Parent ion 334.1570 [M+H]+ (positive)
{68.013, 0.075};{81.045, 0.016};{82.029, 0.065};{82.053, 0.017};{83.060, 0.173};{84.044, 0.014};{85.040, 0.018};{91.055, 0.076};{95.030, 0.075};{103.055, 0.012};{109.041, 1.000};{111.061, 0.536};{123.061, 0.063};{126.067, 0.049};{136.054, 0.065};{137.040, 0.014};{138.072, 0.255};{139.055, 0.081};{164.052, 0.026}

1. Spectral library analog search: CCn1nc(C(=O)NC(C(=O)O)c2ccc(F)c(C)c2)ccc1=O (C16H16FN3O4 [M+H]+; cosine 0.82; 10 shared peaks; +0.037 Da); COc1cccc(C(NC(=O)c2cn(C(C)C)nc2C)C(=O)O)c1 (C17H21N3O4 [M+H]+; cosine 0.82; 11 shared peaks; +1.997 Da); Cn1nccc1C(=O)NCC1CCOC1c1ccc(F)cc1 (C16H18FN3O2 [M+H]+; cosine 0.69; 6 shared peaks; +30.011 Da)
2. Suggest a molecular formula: C17H20FN3O3
3. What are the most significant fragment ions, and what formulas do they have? 138.072 C8H9FN+; 111.061 C7H8F+; 83.060 C4H7N2+
4. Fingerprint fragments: 91.055 = benzyl/tropylium
5. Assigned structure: Cc1cc(C(NC(=O)c2cn(C(C)C)nc2C)C(=O)O)ccc1F
6. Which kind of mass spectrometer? Bruker timsTOF Pro 2
7. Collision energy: 60 eV
8. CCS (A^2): 189.9
